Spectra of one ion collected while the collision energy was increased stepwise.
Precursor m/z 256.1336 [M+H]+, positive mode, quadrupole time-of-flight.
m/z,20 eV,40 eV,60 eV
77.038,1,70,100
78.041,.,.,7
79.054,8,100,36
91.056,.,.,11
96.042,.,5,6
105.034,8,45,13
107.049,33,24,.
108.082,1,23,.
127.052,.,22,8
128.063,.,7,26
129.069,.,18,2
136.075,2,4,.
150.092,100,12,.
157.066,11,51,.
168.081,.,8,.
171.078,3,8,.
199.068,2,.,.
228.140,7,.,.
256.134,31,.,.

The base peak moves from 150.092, C9H12NO+, at the lowest energy to 77.038, C6H5+, at the highest.
Fragments: 157.066 C11H9O+; 150.092 C9H12NO+; 129.069 C10H9+; 128.063 C10H8+; 108.082 C7H10N+; 107.049 C7H7O+; 105.034 C7H5O+; 79.054 C6H7+
Formula: C16H17NO2
Name: N-cyclopropyl-3-(5-phenylfuran-2-yl)propanamide
Smiles: O=C(CCc1ccc(-c2ccccc2)o1)NC1CC1
